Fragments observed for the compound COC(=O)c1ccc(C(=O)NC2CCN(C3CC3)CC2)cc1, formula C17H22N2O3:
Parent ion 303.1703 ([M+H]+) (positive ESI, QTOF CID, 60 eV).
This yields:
(70.065, 13) (C4H8N+)
(74.015, 7) (C6H2+)
(75.023, 53) (C6H3+)
(77.039, 39) (C6H5+)
(79.055, 9) (C6H7+)
(82.065, 9) (C5H8N+)
(84.081, 12) (C5H10N+)
(92.026, 8) (C6H4O+)
(94.066, 9) (C6H8N+)
(96.082, 17) (C6H10N+)
(103.018, 100) (C7H3O+)
(119.014, 50) (C7H3O2+)
(120.021, 57) (C7H4O2+)
(124.113, 19) (C8H14N+)
(135.045, 93) (C8H7O2+)
(163.041, 54) (C9H7O3+)
CCS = 176.8
